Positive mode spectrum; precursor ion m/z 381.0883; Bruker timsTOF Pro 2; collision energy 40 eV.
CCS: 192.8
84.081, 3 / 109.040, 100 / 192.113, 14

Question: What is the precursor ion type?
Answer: [M+H]+
Question: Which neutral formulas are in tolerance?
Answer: C17H18Cl2N4O2 (+0.9 ppm), C16H23ClFO3PS (+8.5 ppm), C17H23ClF2OS2 (-9.7 ppm); 180 CHNOPSFCl formulas within 10 ppm
Question: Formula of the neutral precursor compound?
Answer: C17H18Cl2N4O2
Question: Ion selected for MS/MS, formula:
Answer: C17H19Cl2N4O2+
Question: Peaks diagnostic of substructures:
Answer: 84.081 = tetrahydropyridinium (piperidine type)
Question: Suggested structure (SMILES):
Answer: Cn1nccc1C(=O)N1CCCCC1C(=O)Nc1ccc(Cl)cc1Cl
